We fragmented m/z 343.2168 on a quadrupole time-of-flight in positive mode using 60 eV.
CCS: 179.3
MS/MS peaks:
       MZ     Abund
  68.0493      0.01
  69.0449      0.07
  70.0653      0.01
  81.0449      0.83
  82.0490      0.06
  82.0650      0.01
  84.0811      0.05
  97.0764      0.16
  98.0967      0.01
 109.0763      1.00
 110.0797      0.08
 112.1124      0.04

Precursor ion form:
[M+H]+
Elemental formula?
C16H30N4O2S
Identified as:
3-ethyl-N-[(1-ethyl-1H-imidazol-2-yl)methyl]-1-(propane-2-sulfonyl)piperidin-4-amine
Structure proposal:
CCC1CN(S(=O)(=O)C(C)C)CCC1NCc1nccn1CC
